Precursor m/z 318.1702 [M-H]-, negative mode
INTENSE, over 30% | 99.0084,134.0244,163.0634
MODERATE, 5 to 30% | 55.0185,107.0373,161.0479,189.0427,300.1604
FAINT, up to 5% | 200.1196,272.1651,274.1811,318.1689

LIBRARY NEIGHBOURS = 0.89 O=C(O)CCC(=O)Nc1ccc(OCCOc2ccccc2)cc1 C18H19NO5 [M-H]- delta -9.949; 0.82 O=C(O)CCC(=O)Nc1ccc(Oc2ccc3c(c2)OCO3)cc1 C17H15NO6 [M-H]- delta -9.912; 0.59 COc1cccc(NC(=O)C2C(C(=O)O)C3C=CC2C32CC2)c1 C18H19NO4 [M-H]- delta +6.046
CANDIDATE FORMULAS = C13H25F4NO3 (+1.3 ppm), C18H25NO4 (-2.8 ppm), C11H25N7O2S (-4.9 ppm); 11 CHNOPSFCl formulas within 5 ppm
FORMULA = C18H25NO4
FRAGMENTS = 300.1604 C18H22NO3-; 189.0427 C10H7NO3-; 163.0634 C9H9NO2-; 161.0479 C9H7NO2-; 134.0244 C7H4NO2-; 107.0373 C6H5NO-; 99.0084 C4H3O3-; 55.0185 C3H3O-
RDBE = 7
GROUPS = carboxylic acid; amide; benzene ring
SMILES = O=C(O)CCC(=O)Nc1ccc(OCCC2CCCCC2)cc1
NAME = 4-[4-(2-cyclohexylethoxy)anilino]-4-oxobutanoic acid
INSTRUMENT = Orbitrap ID-X
COLLISION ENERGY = 45% (normalized)
